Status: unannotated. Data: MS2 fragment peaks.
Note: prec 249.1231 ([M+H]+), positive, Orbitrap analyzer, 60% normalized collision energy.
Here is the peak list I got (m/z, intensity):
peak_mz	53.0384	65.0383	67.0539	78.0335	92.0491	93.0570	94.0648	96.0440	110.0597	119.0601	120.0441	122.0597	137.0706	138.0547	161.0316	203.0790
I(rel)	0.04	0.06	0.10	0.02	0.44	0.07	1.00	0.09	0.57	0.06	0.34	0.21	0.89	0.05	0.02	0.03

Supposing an [M+H]+ ion, M works out to 249.1231 - 1.0073 = 248.1158 Da.
Candidate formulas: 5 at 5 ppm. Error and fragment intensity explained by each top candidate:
C13H16N2O3 -1.1 ppm, 99%
C8H17ClN6O +2.4 ppm, 48%
C7H17N6O2P +3.1 ppm, 89%
On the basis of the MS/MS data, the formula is C13H16N2O3 (-1.1 ppm; 7 rings and double bonds).
Observed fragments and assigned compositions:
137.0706 C7H9N2O+, loss of C6H8O2
122.0597 C7H8NO+, loss of C6H9NO2
120.0441 C7H6NO+, loss of C6H11NO2
110.0597 C6H8NO+, loss of C7H9NO2
96.0440 C5H6NO+, loss of C8H11NO2
94.0648 C6H8N+, loss of C7H9NO3
93.0570 C6H7N+, loss of C7H10NO3
92.0491 C6H6N+, loss of C7H11NO3
67.0539 C5H7+, loss of C8H10N2O3
Taken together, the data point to Cc1ccc(C(=O)NC2CCC(C(=O)O)C2)cn1 (C13H16N2O3).
